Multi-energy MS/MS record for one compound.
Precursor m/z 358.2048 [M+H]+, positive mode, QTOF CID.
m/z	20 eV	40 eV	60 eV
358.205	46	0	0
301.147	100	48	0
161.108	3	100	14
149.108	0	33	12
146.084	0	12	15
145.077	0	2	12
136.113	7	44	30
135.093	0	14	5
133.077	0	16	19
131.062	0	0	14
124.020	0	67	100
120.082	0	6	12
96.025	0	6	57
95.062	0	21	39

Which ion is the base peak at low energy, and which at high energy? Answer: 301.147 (C16H18FN4O+) and 124.020 (C6H3FNO+), respectively.
Fragments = 301.147 C16H18FN4O+; 124.020 C6H3FNO+; 96.025 C5H3FN+
Formula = C19H24FN5O
Name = N-{[(2R,3S)-1-cyclopropyl-2-(1-methyl-1H-pyrazol-5-yl)piperidin-3-yl]methyl}-3-fluoropyridine-4-carboxamide
Smiles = Cn1nccc1C1C(CNC(=O)c2ccncc2F)CCCN1C1CC1
